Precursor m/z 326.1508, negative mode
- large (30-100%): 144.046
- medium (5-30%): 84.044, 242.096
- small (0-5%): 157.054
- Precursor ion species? [M-H]-
- Candidate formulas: C18H21N3O3 (-0.7 ppm), C9H23FN7O3P (-1.0 ppm), C10H23ClFN7O2 (-1.5 ppm); 36 CHNOPSFCl formulas within 10 ppm
- Formula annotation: C18H21N3O3
- Top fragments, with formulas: 157.054 C10H7NO-; 144.046 C9H6NO-; 84.044 C4H6NO-
- 2D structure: COc1ccc2[nH]cc(CC(=O)N3CCN(C(=O)C4CC4)C3)c2c1
- MS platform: Bruker timsTOF Pro 2
- Collision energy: 60 eV
- CCS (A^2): 188.2
